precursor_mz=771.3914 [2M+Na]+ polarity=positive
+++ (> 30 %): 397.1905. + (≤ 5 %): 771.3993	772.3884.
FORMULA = C21H27FN2O3
INSTRUMENT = Bruker timsTOF Pro 2
COLLISION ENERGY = 20 eV
CCS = 268.2
